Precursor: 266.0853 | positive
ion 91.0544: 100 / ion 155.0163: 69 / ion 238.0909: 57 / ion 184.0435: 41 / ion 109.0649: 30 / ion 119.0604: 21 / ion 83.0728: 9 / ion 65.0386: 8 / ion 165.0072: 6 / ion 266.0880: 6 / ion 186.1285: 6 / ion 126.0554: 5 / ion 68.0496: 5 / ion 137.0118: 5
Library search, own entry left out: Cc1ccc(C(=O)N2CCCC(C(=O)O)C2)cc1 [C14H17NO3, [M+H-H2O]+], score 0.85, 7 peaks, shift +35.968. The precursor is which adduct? [M+H-H2O]+. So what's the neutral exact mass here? 283.0878. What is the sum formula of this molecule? C13H17NO4S. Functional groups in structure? carboxylic acid; sulfonamide; benzene ring; piperidine. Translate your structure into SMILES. Cc1ccc(S(=O)(=O)N2CCCC(C(=O)O)C2)cc1. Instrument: Orbitrap ID-X. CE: NCE 20/30/60 merged.
